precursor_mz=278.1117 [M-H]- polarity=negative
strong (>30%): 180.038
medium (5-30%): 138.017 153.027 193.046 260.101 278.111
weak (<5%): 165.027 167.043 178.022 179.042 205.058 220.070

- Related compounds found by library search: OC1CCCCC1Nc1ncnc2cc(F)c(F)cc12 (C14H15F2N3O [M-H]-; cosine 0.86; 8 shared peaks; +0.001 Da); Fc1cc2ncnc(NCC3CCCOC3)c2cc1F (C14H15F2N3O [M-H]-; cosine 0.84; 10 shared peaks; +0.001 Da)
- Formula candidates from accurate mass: C14H15F2N3O (+2.4 ppm), C14H18FN3S (-5.6 ppm), C8H17F4N3O3 (-5.8 ppm), C11H22ClN3OS (+6.3 ppm); 19 CHNOPSFCl formulas within 10 ppm
- What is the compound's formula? C14H15F2N3O
- Which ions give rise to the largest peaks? 260.101 C14H12F2N3-, 180.038 C8H4F2N3-, 179.042 C9H5F2N2-
- Annotation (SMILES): OC1CCC(CNc2cnc3cc(F)c(F)cc3n2)C1
- Instrument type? Bruker timsTOF Pro 2
- Energy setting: 40 eV
- CCS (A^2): 161.9
